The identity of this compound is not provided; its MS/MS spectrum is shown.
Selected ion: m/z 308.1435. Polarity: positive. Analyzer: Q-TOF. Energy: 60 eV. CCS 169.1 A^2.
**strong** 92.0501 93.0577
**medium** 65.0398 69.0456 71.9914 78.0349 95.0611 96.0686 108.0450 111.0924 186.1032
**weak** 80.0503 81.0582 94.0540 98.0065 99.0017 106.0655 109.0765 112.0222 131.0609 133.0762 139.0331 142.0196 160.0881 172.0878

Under [M+H]+, neutral M equals 308.1435 - 1.0073 = 307.1362 Da.
10 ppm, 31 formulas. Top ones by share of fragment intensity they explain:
C15H21N3O2S +2.5 ppm, 100%
C10H22ClN7S +5.3 ppm, 97%
C8H18FN9OS +7.5 ppm, 99%
C10H19F2N7S -9.3 ppm, 98%
Coverage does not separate C15H21N3O2S from C8H18FN9OS; the formula is C15H21N3O2S (+2.5 ppm, RDBE 7).
What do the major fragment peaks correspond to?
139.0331 C6H7N2S+, loss of C9H15NO2
111.0924 C6H11N2+, loss of C9H11NO2S
93.0577 C6H7N+, loss of C9H15N2O2S
92.0501 C6H6N+, loss of C9H16N2O2S
78.0349 C5H4N+, loss of C10H18N2O2S
Solution: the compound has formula C15H21N3O2S and SMILES CC(C)c1cnc(S(=O)(=O)Cc2ccccn2)n1C(C)C.
